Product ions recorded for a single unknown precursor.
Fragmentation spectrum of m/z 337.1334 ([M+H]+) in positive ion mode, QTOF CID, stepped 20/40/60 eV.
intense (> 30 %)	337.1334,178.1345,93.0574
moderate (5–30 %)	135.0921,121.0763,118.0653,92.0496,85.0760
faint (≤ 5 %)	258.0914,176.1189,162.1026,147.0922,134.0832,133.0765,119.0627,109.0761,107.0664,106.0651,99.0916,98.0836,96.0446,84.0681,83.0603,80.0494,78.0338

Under [M+H]+, neutral M equals 337.1334 - 1.0073 = 336.1261 Da.
Taking C15H20N4O3S from the 66 candidates at 10 ppm (+1.5 ppm error, RDBE 8).
Major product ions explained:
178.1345 C10H16N3+, loss of C5H5NO3S
135.0921 C8H11N2+, loss of C7H10N2O3S
121.0763 C7H9N2+, loss of C8H12N2O3S
118.0653 C8H8N+, loss of C7H13N3O3S
93.0574 C6H7N+, loss of C9H14N3O3S
92.0496 C6H6N+, loss of C9H15N3O3S
85.0760 C4H9N2+, loss of C11H12N2O3S
Substructures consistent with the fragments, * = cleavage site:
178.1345 *N1CCN(Cc2ccccn2)CC1
93.0574 *Cc1ccccn1
92.0496 *Cc1ccccn1
85.0760 *N1CCN(*)CC1
Confirmed: Cc1cc(CS(=O)(=O)N2CCN(Cc3ccccn3)CC2)no1 (C15H20N4O3S).
